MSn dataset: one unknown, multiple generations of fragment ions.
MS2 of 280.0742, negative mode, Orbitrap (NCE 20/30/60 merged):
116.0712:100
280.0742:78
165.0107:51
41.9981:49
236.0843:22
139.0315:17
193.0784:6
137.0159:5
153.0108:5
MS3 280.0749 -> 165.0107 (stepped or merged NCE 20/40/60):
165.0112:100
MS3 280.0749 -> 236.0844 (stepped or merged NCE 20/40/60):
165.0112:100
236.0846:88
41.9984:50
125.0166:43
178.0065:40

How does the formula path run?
C14H15ClNO3- -(C5H9NO2)-> C9H6ClO-
C14H15ClNO3- -(CO2)-> C13H15ClNO-
State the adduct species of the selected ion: [M-H]-
Which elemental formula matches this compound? C14H16ClNO3
Molecular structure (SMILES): CC(C)C(NC(=O)C1Cc2ccc(Cl)cc21)C(=O)O
